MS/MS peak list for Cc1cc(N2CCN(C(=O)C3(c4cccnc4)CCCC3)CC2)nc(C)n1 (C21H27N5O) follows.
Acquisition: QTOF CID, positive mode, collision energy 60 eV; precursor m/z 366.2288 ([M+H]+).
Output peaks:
INTENSE, > 30 %: 92.050 146.097
MODERATE, 5–30 %: 108.069 117.058 118.065 130.065 131.073 136.087 137.095 144.082 150.104 164.119 193.145
FAINT, ≤ 5 %: 65.039 80.050 107.062 124.087 191.131
CCS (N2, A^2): 183.1
